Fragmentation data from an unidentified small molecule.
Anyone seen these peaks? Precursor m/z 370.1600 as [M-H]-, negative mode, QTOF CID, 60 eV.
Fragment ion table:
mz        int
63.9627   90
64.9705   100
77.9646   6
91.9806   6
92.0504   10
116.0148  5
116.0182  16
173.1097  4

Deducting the [M-H]- adduct from the precursor gives 370.1600 + 1.0073 = 371.1673 Da.
Note: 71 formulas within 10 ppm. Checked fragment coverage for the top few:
C20H25N3O2S +1.4 ppm, 100%
C17H26FN3O3S -1.7 ppm, 100%
C10H23F2N9O2S +2.5 ppm, 100%
Tied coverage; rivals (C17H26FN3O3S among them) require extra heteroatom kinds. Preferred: C20H25N3O2S, +1.4 ppm, RDBE 10.
Candidate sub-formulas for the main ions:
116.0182 C4H6NOS-, loss of C16H18N2O
92.0504 C6H6N-, loss of C14H18N2O2S
91.9806 CH2NO2S-, loss of C19H22N2
64.9705 HO2S-, loss of C20H23N3
63.9627 O2S-, loss of C20H24N3
Which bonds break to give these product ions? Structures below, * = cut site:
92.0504 *N(*)c1ccccc1
91.9806 *CNS(*)(=O)=O
Conclusion: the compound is O=S(=O)(NCC1CCN(c2ccccc2)C1)N1CCc2ccccc2C1, formula C20H25N3O2S.
